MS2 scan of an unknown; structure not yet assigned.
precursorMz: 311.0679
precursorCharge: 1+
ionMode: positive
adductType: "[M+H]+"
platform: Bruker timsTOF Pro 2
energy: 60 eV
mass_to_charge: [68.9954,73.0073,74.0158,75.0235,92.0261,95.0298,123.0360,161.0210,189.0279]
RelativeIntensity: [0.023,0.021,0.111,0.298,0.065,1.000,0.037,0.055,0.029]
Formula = C11H13F3N2O3S
Groups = primary amine; sulfonamide; benzene ring; pyrrolidine; trifluoromethyl
Smiles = NC1CCN(S(=O)(=O)c2ccc(OC(F)(F)F)cc2)C1
